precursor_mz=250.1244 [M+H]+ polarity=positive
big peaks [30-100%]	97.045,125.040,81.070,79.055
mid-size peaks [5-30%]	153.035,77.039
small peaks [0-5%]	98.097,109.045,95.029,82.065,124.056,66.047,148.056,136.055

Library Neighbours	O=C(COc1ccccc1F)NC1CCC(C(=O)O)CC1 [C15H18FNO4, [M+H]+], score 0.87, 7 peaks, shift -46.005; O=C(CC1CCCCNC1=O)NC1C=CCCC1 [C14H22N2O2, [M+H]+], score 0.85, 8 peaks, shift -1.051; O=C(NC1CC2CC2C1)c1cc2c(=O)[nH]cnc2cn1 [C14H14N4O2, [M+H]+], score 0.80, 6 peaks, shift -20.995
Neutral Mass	249.1165
Candidate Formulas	C14H16FNO2 (+2.5 ppm), C9H17ClFN5 (+5.9 ppm), C9H16F5NO (+7.7 ppm); 9 CHNOPSFCl formulas within 10 ppm
Formula	C14H16FNO2
Diagnostic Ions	109.045 = fluorobenzyl; 77.039 = phenyl
Rdbe	7
Smiles	CC12CC(CN1C(C(=O)O)c1ccc(F)cc1)C2
Instrument	Bruker timsTOF Pro 2
Collision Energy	40 eV
Ccs	152.2
